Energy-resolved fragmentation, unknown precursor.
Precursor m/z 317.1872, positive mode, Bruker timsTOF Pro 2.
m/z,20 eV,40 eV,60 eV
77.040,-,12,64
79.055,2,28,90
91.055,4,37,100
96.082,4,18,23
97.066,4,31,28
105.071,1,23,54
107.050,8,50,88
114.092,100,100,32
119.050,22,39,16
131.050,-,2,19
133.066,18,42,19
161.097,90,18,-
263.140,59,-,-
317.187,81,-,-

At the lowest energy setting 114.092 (C6H12NO+) is the base peak; at the highest, 91.055 (C7H7+) is.
Which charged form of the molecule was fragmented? [M+H]+
Best-fit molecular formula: C18H24N2O3
Best-matching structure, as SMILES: O=C(NCc1ccccc1OCC1CC1)NC1CC2CCC1O2
